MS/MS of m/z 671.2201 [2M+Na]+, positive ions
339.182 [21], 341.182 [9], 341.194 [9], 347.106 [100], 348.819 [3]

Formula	C15H20N2O4S
Instrument	Bruker timsTOF Pro 2
Collision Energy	40 eV
Ccs	238.6
